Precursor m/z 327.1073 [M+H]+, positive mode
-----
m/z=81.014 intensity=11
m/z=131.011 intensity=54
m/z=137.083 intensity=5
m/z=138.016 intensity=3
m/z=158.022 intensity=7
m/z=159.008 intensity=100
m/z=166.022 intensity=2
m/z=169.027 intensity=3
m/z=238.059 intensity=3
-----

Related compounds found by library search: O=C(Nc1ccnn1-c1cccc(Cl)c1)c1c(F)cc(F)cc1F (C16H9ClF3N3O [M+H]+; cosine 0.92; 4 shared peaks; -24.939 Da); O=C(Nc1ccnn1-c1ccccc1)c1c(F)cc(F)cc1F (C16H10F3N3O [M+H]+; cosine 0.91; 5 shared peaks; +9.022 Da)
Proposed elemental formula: C14H13F3N4O2
Parent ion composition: C14H14F3N4O2+
Which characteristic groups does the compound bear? amide; benzene ring; morpholine; aryl fluoride
What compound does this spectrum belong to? 2-(3-methyl-1H-1,2,4-triazol-5-yl)-4-(2,3,6-trifluorobenzoyl)morpholine
Compound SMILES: Cc1n[nH]c(C2CN(C(=O)c3c(F)ccc(F)c3F)CCO2)n1
Instrument: Bruker timsTOF Pro 2
CE: 60 eV
Collision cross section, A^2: 165.5
